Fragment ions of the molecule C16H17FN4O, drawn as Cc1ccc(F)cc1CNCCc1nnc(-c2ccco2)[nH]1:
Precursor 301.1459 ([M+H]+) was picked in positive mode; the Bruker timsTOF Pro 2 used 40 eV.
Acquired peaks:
above 30% of base peak: 123.061
5-30%: 77.040 / 103.055
below 5%: 122.072 / 150.067 / 177.078
CCS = 169.6
